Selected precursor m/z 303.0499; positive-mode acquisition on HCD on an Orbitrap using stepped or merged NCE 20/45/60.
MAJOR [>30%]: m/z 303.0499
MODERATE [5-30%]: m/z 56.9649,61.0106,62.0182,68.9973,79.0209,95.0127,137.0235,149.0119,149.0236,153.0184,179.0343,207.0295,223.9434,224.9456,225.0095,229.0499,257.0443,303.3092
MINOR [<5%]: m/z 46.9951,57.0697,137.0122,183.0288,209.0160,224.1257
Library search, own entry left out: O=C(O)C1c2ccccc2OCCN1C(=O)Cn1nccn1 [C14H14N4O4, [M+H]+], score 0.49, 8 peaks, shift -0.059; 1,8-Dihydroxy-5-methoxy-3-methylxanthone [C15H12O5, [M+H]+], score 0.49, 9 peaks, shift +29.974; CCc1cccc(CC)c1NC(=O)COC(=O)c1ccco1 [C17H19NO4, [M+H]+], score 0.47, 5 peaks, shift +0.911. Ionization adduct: [M+H]+. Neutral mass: 302.0427. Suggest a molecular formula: C15H10O7. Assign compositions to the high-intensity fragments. 257.0443 C14H9O5+, 153.0184 C7H5O4+, 149.0236 C8H5O3+. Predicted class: Flavonoids. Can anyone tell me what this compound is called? Viscidulin I. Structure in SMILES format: O=c1c(O)c(-c2c(O)cccc2O)oc2cc(O)cc(O)c12.
